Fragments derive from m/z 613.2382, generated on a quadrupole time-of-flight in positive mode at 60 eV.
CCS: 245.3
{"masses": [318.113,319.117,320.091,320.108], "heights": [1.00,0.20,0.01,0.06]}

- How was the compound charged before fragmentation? [2M+Na]+
- Suggest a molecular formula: C15H21NO3S
